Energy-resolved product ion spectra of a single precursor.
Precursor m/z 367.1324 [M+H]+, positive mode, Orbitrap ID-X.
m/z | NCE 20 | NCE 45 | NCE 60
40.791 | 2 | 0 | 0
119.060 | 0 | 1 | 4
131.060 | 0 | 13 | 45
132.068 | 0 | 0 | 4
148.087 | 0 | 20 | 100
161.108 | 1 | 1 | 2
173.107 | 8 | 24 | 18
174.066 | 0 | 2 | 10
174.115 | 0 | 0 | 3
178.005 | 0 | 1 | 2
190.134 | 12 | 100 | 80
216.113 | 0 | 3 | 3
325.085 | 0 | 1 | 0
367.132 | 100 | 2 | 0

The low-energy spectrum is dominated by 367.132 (C20H20ClN4O+), the high-energy spectrum by 148.087 (C8H10N3+).
Q: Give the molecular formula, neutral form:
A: C20H19ClN4O
Q: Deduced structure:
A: CCCn1cnc2cc(CNC(=O)c3cc4cc(Cl)ccc4[nH]3)ccc21
Q: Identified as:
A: 5-CHLORO-N-[(1-PROPYL-1H-1,3-BENZODIAZOL-5-YL)METHYL]-1H-INDOLE-2-CARBOXAMIDE
